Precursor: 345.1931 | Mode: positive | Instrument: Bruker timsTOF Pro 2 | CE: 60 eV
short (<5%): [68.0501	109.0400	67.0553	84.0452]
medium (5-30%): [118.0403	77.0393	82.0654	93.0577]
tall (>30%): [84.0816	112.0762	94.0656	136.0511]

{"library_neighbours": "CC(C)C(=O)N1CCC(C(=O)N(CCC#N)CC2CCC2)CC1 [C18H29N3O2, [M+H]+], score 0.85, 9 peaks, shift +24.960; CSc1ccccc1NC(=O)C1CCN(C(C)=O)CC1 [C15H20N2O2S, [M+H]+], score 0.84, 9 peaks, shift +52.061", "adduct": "[M+H]+", "candidate_formulas": "C11H30ClN6O2P (+0.5 ppm), C18H24N4O3 (+2.9 ppm), C14H29FO8 (+3.4 ppm), C9H29N8O2PS (-3.9 ppm), C10H29ClN8OS (-4.5 ppm); 42 CHNOPSFCl formulas within 10 ppm", "formula": "C18H24N4O3", "smiles": "CC(C)C(=O)N1CCC(c2nc(-c3cccnc3OCC)no2)CC1"}
